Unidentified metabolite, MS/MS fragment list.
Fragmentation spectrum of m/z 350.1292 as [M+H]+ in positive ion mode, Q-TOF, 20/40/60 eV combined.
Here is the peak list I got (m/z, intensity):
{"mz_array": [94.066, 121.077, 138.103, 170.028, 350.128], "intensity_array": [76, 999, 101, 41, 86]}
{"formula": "C15H19N5O3S", "rdbe": "9", "smiles": "NS(=O)(=O)c1cccc(CNC(=O)NC2CCCc3cn[nH]c32)c1"}
